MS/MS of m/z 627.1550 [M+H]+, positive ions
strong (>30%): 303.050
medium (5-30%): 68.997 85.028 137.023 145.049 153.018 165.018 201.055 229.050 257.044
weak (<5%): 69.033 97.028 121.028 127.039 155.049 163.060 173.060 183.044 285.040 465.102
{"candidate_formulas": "C27H30O17 (-0.9 ppm), C23H26N6O15 (+3.4 ppm), C19H36ClF4N2O10PS (+3.9 ppm); 568 CHNOPSFCl formulas within 5 ppm", "formula": "C27H30O17", "precursor_ion": "C27H31O17+", "diagnostic_ions": "153.018 = flavonoid A-ring RDA ion (1,3A+)", "np_class": "Shikimates and Phenylpropanoids; Flavonoids", "smiles": "O=c1c(OC2OC(COC3OC(CO)C(O)C(O)C3O)C(O)C(O)C2O)c(-c2ccc(O)c(O)c2)oc2cc(O)cc(O)c12", "name": "Quercetin 3-gentiobioside", "reported_from": "Vicia faba, Vachellia tortilis, Arnica viscosa, Arnica venosa and 18 more", "instrument": "Orbitrap ID-X, MSn scans merged into one pseudo-MS2", "collision_energy": "stepped or merged NCE 15/20/40/60"}
